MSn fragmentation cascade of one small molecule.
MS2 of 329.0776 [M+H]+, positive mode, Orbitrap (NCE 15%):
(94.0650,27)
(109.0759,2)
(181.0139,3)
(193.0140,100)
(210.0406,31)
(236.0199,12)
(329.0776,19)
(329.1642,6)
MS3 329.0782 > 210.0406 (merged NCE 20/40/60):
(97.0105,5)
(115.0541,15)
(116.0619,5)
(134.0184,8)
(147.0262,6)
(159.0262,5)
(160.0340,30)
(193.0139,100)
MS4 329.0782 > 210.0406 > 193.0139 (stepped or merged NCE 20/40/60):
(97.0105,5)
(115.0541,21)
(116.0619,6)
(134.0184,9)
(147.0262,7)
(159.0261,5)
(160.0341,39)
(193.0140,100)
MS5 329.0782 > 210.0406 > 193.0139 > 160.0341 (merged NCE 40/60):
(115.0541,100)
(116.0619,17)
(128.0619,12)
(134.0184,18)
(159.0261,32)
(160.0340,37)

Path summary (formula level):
C17H17N2OS2+ -(C7H5NO)-> C10H12NS2+ -(H3N)-> C10H9S2+ -(HS)-> C10H8S+
Formula: C17H16N2OS2
Smiles: c1ccsc1-c1ccc(CCNC(=O)Nc2ccccc2)s1
